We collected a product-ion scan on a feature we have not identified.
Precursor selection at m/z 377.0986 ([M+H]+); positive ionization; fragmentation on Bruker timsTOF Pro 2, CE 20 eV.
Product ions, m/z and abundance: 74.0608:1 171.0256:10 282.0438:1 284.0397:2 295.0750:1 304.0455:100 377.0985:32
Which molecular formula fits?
C15H18F2N2O5S
SMILES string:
CNC(=O)CC1CS(=O)(=O)CCN1Cc1cccc2c1OC(F)(F)O2
